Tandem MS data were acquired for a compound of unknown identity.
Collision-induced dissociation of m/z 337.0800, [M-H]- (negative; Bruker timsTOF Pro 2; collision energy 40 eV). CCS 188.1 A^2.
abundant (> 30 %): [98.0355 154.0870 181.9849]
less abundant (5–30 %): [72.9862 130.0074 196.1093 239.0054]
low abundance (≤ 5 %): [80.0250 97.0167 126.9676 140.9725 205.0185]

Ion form [M-H]-; neutral M computed as 337.0800 + 1.0073 = 338.0873.
Taking C14H18N4O2S2 from the 101 candidates at 10 ppm (+0.5 ppm error, RDBE 8).
Given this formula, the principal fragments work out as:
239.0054 C8H7N4OS2-, loss of C6H10O
181.9849 C6H4N3S2-, loss of C8H13NO2
154.0870 C8H12NO2-, loss of C6H5N3S2
130.0074 C3H4N3OS-, loss of C11H13NOS
Possible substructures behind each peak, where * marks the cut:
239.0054 *NCC(=O)Nc1nnc(-c2ccsc2)s1
181.9849 *Nc1nnc(-c2ccsc2)s1
154.0870 *C(=O)CNC(=O)CC(C)(C)C
130.0074 *C(=O)Nc1nnc(*)s1
Compound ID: 3,3-dimethyl-N-({[5-(thiophen-3-yl)-1,3,4-thiadiazol-2-yl]carbamoyl}methyl)butanamide; molecular formula C14H18N4O2S2; SMILES s1ccc(-c2nnc(NC(=O)CNC(=O)CC(C)(C)C)s2)c1
